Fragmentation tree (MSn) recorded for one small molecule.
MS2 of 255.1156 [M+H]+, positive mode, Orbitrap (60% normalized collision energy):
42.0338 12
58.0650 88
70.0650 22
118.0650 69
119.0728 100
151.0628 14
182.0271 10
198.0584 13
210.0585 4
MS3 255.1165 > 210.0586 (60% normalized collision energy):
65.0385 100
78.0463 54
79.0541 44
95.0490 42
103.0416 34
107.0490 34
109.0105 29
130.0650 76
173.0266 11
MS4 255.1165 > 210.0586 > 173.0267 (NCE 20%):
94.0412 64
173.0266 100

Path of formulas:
C12H19N2O2S+ -(C2H7N)-> C10H12NO2S+
Formula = C12H18N2O2S
Smiles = CN1CCN(c2ccc(S(C)(=O)=O)cc2)CC1
